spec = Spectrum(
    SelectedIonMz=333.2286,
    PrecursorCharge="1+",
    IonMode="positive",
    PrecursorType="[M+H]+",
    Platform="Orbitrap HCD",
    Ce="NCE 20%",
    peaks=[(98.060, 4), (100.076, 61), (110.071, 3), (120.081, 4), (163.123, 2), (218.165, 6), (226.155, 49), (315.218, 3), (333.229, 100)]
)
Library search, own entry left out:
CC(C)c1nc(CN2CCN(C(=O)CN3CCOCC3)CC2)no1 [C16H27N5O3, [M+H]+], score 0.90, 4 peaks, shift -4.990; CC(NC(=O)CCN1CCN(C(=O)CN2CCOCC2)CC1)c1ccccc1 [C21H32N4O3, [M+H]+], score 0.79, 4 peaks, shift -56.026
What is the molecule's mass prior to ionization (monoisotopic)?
332.2212
Top-ranked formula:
C18H28N4O2
Q: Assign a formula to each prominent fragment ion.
315.218 C18H27N4O+, 226.155 C11H20N3O2+, 218.165 C13H20N3+, 120.081 C8H10N+, 100.076 C5H10NO+, 98.060 C5H8NO+
Tentative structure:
Cc1cccc(CCN2CCN(C(=O)CN3CCOCC3)CC2)n1
